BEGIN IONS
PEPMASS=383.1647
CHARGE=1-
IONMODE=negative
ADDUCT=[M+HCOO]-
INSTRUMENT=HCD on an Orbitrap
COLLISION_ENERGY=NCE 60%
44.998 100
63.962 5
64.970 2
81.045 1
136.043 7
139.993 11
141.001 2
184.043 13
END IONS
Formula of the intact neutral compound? C17H26N2O3S. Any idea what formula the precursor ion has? C18H27N2O5S-. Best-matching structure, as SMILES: CCN(CC)S(=O)(=O)c1ccc(C(=O)NC2CCCCC2)cc1.
